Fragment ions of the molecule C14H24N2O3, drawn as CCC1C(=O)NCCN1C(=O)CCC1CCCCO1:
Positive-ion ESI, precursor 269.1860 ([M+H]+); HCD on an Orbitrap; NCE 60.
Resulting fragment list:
184.1332/25.3  166.1225/17.7  123.0802/9.8  101.1071/9.8  98.0598/21.1  97.0646/58.0  95.0853/48.4  85.0282/18.1  84.0805/10.4  81.0696/100.0  79.0540/29.0  67.0540/35.7  58.0650/19.9  55.0541/14.9  55.0177/22.1  44.0494/24.8.
